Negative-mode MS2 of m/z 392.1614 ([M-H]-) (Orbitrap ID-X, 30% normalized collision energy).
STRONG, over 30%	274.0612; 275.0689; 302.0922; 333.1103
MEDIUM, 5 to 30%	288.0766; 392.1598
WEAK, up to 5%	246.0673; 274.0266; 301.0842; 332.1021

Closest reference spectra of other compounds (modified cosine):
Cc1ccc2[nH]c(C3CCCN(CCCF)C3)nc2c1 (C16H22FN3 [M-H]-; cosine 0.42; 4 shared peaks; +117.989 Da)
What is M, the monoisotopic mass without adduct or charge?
393.1689
Which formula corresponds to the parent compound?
C22H23N3O4
Exercise: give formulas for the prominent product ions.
302.0922 C18H12N3O2-, 288.0766 C17H10N3O2-, 274.0612 C16H8N3O2-
Which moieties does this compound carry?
methoxy, aniline nitrogen, benzene ring, pyrimidine, alkyne
SMILES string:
C#Cc1cccc(Nc2ncnc3cc(OCCOC)c(OCCOC)cc23)c1
Name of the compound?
Erlotinib
